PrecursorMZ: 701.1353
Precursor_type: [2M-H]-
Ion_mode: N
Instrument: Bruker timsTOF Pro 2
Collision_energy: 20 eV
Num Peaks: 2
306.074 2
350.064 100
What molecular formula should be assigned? C17H12F3NO4
Fragment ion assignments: 350.064 C17H11F3NO4-
